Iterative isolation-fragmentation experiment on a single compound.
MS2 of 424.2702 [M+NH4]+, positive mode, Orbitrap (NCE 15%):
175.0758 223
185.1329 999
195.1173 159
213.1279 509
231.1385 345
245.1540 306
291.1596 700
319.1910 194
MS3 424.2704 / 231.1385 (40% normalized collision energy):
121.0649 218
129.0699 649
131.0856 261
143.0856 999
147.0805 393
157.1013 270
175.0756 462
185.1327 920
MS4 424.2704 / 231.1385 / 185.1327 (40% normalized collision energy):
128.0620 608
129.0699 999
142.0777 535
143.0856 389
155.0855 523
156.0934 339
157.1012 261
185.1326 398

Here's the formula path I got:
C23H38NO6+, minus C8H19NO4 gives C15H19O2+, minus CH2O2 gives C14H17+
- What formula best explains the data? C23H34O6
- Resolved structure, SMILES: C=C1C(=O)OC2CC(C)=C(C(C)CCCOC(C)=O)C(OC(=O)CC(C)CC)C12
